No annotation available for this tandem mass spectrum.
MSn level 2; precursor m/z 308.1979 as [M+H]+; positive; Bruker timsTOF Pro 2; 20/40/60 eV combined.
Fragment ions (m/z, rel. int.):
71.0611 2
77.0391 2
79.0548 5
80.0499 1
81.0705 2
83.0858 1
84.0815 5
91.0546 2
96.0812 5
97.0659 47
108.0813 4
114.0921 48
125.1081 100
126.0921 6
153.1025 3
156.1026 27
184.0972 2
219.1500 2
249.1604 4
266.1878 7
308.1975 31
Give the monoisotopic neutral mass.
307.1896
Q: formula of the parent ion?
C16H26N3O3+
Give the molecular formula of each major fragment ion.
125.1081 C7H13N2+, 114.0921 C6H12NO+, 97.0659 C6H9O+
State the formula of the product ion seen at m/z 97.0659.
C6H9O+
Which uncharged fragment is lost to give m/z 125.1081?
C9H13NO3
What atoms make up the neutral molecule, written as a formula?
C16H25N3O3
RDBE:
6
Structural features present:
amide
Enter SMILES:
CC(=O)NC(c1nc(C2CCCCC2)no1)C1CCOCC1
